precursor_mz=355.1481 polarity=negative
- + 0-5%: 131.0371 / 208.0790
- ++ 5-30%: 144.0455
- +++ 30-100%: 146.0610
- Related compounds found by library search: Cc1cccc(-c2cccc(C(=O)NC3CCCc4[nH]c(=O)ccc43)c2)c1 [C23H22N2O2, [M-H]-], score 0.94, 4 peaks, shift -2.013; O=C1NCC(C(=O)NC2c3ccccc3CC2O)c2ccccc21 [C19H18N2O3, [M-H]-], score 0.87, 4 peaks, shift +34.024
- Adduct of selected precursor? [M-H]-
- Formula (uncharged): C20H24N2O2S
- Annotated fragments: 146.0610 C9H8NO-; 144.0455 C9H6NO-
- Equivalents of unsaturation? 10
- SMILES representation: O=C(NC1CCCc2[nH]c(=O)ccc21)C1(c2cccs2)CCCCC1
- Which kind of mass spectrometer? Bruker timsTOF Pro 2
- Energy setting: stepped 20/40/60 eV
- CCS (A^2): 193.4
